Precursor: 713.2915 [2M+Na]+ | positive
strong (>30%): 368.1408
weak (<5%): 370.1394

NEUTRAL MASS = 345.1511
FORMULA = C18H23N3O2S
INSTRUMENT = Bruker timsTOF Pro 2
COLLISION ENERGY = 20 eV
CCS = 270.5
